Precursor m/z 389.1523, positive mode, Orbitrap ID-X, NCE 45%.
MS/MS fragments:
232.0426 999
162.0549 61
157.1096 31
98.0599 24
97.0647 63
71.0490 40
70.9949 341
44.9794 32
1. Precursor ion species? [M+H]+
2. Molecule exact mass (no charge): 388.1457
3. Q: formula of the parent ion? C20H25N2O4S+
4. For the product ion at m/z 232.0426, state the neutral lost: C8H15NO2
5. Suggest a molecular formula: C20H24N2O4S
6. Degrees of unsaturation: 10
7. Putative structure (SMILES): COC(=O)c1ccc(-c2nc(CN3CCOC(C4CCCO4)C3)cs2)cc1
